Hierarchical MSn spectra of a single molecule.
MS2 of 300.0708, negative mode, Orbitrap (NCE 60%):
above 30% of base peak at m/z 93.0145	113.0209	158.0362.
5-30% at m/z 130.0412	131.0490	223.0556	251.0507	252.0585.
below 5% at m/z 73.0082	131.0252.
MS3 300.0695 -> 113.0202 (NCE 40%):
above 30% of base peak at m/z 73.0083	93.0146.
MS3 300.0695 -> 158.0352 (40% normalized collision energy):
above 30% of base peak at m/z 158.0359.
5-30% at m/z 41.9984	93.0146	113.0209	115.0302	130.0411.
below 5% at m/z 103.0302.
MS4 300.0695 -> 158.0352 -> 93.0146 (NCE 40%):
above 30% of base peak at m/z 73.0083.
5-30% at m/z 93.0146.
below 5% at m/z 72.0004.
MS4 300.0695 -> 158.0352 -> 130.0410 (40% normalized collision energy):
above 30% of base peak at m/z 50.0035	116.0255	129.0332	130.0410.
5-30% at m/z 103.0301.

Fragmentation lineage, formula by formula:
C14H8F2N5O- -(C8H5N5O)-> C6H3F2-
Anyone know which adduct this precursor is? [M-H]-
Identify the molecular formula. C14H9F2N5O
SMILES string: O=C(Nc1ccc(-n2cnnn2)cc1)c1ccc(F)cc1F
Assigned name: 2,4-difluoro-N-[4-(1H-tetrazol-1-yl)phenyl]benzamide
